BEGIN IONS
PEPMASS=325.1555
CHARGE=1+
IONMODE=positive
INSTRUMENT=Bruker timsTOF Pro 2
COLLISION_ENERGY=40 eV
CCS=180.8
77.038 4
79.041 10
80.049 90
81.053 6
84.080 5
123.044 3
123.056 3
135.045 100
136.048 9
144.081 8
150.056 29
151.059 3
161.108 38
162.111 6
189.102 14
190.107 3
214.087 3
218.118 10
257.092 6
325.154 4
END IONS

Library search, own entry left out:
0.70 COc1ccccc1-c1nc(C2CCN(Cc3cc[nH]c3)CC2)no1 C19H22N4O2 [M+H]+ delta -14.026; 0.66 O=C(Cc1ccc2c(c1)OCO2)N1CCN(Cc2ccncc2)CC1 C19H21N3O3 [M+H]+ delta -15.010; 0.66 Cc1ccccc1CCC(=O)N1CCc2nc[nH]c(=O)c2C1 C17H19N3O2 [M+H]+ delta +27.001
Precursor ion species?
[M+H]+
Formula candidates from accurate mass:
C16H27ClF2S (-2.4 ppm), C19H20N2O3 (+2.6 ppm), C15H24F3O2P (+5.0 ppm), C14H26F2N2S2 (-7.2 ppm), C12H25FN4OS2 (+8.8 ppm); 43 CHNOPSFCl formulas within 10 ppm
Neutral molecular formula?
C19H20N2O3
Which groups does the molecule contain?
amide, benzene ring, pyridine
Resolved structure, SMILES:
O=C(c1ccncc1)N(Cc1ccc2c(c1)OCO2)C1CCCC1
